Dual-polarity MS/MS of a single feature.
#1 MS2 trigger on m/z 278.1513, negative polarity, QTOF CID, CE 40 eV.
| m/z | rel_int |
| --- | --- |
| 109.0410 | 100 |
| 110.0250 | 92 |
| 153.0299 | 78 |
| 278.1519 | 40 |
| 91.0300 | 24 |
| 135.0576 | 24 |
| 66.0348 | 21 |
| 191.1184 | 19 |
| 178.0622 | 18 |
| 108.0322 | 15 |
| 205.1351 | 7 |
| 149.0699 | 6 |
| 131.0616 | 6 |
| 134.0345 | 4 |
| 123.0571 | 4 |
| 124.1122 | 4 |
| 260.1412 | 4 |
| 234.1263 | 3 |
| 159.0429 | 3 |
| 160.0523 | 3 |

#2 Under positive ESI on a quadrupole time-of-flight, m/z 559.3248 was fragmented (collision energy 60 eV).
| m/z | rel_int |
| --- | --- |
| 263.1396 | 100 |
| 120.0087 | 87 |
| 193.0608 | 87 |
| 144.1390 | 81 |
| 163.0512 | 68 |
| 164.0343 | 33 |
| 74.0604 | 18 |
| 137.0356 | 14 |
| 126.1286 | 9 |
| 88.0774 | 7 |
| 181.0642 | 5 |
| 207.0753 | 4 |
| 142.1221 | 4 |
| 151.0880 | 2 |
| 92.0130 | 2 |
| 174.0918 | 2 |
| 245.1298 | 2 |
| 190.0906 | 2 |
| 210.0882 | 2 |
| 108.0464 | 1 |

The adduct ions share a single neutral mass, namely 279.1586 from 278.1513 as [M-H]-, 279.1588 from 559.3248 as [2M+H]+.
What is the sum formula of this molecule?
C14H21N3O3
Assign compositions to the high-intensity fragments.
from the [2M+H]+ precursor, 263.1396 C14H19N2O3+; 193.0608 C9H9N2O3+; 163.0512 C8H7N2O2+; 144.1390 C8H18NO+; 120.0087 C6H2NO2+
Write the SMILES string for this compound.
CC(C)(C)C1CN(C(=O)c2ccc(C(N)=O)[nH]2)CCO1
